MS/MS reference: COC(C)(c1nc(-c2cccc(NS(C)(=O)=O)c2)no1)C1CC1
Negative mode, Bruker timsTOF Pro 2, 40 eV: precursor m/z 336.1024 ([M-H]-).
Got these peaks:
167.0825  1000 [C8H11N2O2-];
209.0267  543;
130.0407  165 [C7H4N3-];
131.0486  104;
166.0870  95;
336.1054  80 [C15H18N3O4S-];
257.1176  61 [C14H15N3O2-];
118.0532  59
Collision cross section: 189.2
